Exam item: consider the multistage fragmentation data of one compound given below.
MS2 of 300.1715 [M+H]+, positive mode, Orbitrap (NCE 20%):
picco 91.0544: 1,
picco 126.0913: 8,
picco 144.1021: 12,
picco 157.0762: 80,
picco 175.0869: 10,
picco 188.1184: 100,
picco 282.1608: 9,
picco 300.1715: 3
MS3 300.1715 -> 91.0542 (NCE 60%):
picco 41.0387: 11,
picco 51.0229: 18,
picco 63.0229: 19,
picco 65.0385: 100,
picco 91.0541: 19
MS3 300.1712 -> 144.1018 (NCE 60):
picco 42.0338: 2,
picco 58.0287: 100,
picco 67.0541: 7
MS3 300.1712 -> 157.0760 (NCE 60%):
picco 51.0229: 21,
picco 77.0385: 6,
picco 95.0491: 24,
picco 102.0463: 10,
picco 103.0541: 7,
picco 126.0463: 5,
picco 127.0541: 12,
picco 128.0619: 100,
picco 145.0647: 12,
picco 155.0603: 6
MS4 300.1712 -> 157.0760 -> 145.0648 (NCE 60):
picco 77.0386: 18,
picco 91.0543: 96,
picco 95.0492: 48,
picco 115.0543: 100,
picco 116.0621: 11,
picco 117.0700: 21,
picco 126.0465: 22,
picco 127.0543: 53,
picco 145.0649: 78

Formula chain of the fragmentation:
C17H22N3O2+ -(C10H8N2)-> C7H14NO2+
C17H22N3O2+ -(C7H13NO2)-> C10H9N2+
{"formula": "C17H21N3O2", "smiles": "CN(Cc1cc(-c2ccccc2)n[nH]1)C(=O)C1(O)CCCC1"}
